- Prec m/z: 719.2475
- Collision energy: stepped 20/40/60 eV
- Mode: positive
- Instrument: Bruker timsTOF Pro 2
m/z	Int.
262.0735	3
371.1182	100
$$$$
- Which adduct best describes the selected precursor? [2M+Na]+
- Deduce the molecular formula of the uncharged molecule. C18H18F2N2O3
